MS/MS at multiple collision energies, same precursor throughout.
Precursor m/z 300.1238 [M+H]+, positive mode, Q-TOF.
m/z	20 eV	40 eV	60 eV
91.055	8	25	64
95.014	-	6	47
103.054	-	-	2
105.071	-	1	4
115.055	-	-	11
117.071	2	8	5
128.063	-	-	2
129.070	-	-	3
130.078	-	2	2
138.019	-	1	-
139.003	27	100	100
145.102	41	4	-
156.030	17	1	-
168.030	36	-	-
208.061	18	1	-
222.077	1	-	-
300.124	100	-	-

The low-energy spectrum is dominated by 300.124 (C17H18NO4+), the high-energy spectrum by 139.003 (C6H3O4+).
Q: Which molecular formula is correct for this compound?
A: C17H17NO4
Q: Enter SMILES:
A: O=C(O)c1ccc(C(=O)N2CCCC2Cc2ccccc2)o1
